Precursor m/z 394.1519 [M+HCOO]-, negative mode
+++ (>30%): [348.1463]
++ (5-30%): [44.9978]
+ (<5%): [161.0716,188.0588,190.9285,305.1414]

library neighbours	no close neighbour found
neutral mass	349.1539
candidate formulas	C19H19N5O2 (-0.5 ppm), C19H27NOS2 (+0.8 ppm), C11H23N7O4S (+1.4 ppm), C16H28FNO2S2 (-2.4 ppm), C9H25FN5O6P (+3.0 ppm); 26 CHNOPSFCl formulas within 5 ppm
formula	C19H19N5O2
fragments	348.1463 C19H18N5O2-
smiles	Cc1ccccc1NC(=O)Cn1nc(-c2cccnc2)n(C2CC2)c1=O
instrument	Orbitrap ID-X
collision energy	20% (normalized)
